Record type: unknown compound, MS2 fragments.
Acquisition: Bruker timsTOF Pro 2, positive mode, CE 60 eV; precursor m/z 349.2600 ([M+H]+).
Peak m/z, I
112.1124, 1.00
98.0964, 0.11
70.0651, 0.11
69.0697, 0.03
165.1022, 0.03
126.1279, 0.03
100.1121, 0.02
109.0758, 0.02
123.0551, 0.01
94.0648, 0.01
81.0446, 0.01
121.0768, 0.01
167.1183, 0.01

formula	C19H32N4O2
name	2-({[2-(1-ethyl-1H-pyrazol-4-yl)oxolan-3-yl]methyl}amino)-1-(4-methylpiperidin-1-yl)propan-1-one
smiles	CCn1cc(C2OCCC2CNC(C)C(=O)N2CCC(C)CC2)cn1
